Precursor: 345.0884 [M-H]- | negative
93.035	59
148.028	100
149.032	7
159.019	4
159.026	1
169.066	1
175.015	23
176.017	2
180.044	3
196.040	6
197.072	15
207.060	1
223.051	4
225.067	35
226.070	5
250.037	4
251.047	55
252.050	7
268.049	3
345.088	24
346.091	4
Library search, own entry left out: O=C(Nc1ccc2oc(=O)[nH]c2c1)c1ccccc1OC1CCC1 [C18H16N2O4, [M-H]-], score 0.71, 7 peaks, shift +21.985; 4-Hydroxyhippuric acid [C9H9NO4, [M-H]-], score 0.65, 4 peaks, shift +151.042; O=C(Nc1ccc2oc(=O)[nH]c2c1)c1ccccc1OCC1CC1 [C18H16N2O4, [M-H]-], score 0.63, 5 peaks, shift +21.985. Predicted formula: C20H14N2O4. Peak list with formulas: 251.047 C14H7N2O3-, 148.028 C7H4N2O2-, 93.035 C6H5O-. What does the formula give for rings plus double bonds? 15. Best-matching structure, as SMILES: O=C(Nc1ccc2oc(=O)[nH]c2c1)c1ccccc1Oc1ccccc1. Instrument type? Bruker timsTOF Pro 2. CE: 40 eV. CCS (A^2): 180.4.
